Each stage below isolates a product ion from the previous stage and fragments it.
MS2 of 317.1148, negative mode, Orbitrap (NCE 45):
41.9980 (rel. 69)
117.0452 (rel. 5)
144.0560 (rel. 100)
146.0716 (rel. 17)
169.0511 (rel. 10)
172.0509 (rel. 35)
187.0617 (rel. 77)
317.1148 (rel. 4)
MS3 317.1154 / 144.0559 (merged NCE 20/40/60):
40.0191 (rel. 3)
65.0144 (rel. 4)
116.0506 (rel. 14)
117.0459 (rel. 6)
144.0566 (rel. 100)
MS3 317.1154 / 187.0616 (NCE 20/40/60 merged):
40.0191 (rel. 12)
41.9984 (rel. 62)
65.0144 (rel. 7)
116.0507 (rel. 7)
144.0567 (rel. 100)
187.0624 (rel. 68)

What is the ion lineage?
C17H13N6O-, minus C9H7N3O gives C8H6N3-
C17H13N6O-, minus C8H6N2 gives C9H7N4O-
- How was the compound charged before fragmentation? [M-H]-
- Suggest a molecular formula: C17H14N6O
- In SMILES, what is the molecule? O=C(NCc1nc2ccccc2[nH]1)c1cc(-c2ccncc2)n[nH]1
